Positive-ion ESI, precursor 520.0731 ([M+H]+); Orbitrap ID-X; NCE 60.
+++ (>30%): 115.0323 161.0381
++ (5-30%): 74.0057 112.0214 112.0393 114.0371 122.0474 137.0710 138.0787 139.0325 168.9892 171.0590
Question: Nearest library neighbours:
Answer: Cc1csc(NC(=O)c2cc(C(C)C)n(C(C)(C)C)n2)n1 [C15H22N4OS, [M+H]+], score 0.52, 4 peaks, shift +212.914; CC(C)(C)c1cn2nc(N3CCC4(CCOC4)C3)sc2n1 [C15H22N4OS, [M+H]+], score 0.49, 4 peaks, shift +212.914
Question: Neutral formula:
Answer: C16H21N7O7S3
Question: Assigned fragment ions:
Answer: 161.0381 C5H9N2O2S+; 122.0474 C6H6N2O+; 115.0323 C4H7N2S+; 112.0214 C5H6NS+; 74.0057 C2H4NS+
Question: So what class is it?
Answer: Beta lactams
Question: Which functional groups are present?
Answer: carboxylic acid, amide, lactam, methoxy, primary amine, thioether
Question: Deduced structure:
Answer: COC1(NC(=O)CSCC(N)C(=O)O)C(=O)N2C(C(=O)O)=C(CSc3nnnn3C)CSC21
Question: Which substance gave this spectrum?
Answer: Cefminox
